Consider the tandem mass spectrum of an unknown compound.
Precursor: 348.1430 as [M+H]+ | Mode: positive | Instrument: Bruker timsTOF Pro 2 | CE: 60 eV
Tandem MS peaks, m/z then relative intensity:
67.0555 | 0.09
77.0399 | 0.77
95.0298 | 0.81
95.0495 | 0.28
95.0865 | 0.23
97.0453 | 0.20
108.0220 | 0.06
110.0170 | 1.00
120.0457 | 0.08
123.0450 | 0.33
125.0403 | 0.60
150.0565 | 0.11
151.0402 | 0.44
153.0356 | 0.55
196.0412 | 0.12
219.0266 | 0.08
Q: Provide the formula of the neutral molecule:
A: C16H20F3NO4
Q: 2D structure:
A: COc1ccc(OC(F)(F)F)c(C(=O)NC2CCOC(C)(C)C2)c1
